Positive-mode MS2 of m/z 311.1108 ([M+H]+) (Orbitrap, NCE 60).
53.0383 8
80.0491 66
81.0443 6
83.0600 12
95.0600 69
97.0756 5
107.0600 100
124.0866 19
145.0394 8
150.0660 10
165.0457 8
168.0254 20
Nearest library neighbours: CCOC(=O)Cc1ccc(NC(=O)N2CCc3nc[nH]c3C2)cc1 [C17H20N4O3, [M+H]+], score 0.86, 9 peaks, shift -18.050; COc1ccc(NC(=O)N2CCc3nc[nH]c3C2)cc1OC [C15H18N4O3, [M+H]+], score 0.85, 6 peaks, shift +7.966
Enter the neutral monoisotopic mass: 310.1041
Provide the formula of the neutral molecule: C14H13F3N4O
Connectivity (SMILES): O=C(Nc1ccccc1C(F)(F)F)N1CCc2nc[nH]c2C1
Proper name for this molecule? N-[2-(TRIFLUOROMETHYL)PHENYL]-1H,4H,5H,6H,7H-IMIDAZO[4,5-C]PYRIDINE-5-CARBOXAMIDE
